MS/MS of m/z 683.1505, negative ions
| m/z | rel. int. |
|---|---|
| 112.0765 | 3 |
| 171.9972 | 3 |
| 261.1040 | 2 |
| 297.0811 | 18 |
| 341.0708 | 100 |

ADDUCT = [2M-H]-
FORMULA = C15H16ClFN2O4
GROUPS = carboxylic acid, amide, benzene ring, piperidine, aryl fluoride, aryl chloride
SMILES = CNC(=O)C1CCC(C(=O)O)N(C(=O)c2ccc(F)c(Cl)c2)C1
INSTRUMENT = Bruker timsTOF Pro 2
COLLISION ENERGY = 20/40/60 eV combined
CCS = 252.2
